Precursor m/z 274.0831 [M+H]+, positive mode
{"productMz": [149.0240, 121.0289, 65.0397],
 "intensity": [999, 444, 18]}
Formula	C13H11N3O4
Groups	amide; benzene ring; pyrimidine
Smiles	Cc1cc(NC(=O)c2ccc3c(c2)OCO3)nc(=O)[nH]1
Instrument	Bruker timsTOF Pro 2
Collision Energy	40 eV
Ccs	162.0
